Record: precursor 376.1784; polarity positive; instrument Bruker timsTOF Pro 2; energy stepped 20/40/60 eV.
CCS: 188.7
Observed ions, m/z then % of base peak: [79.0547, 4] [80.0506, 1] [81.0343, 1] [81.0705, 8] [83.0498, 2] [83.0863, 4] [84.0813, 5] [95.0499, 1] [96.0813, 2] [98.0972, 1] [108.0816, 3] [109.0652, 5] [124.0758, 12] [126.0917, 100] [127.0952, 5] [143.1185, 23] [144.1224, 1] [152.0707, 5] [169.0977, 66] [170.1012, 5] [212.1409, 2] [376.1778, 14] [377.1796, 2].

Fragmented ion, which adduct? [M+H]+. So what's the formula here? C18H22FN5O3. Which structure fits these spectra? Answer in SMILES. CC(NC(=O)N1CCCC(CC(N)=O)C1)c1nc(-c2cccc(F)c2)no1.
